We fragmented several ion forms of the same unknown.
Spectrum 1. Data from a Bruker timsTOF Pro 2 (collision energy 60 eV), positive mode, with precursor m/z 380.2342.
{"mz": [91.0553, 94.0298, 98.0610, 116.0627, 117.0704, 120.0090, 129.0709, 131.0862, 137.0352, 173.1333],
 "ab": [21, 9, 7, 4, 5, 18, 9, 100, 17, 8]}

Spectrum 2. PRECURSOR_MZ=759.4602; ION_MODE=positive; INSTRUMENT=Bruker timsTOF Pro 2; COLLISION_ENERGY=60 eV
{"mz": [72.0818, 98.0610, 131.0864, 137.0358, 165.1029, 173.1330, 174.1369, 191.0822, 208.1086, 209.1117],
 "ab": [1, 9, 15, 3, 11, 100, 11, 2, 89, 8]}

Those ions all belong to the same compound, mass 379.2269 from 380.2342 as [M+H]+; 379.2265 from 759.4602 as [2M+H]+.
Question: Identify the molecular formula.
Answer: C23H29N3O2
Question: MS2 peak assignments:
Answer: from the [M+H]+ precursor, 137.0352 C6H5N2O2+; 131.0862 C10H11+; 120.0090 C6H2NO2+; 94.0298 C5H4NO+; 91.0553 C7H7+
Question: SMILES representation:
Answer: C1CCN(C(=O)c2cc(C(=O)NC3CCCc4ccc(C(C)C)cc43)c[nH]2)C1
